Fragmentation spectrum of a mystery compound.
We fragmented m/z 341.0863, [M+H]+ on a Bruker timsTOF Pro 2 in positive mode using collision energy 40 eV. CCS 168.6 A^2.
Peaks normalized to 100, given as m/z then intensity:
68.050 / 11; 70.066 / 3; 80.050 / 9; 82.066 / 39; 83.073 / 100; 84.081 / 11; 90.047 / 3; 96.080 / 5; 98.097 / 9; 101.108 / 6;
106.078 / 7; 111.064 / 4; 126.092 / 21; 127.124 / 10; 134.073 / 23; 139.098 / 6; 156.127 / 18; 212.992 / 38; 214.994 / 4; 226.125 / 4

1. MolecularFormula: C15H21BrN2O2
2. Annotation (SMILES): NCC1CCN(C(=O)C(C)Oc2ccc(C)cc2Br)C1
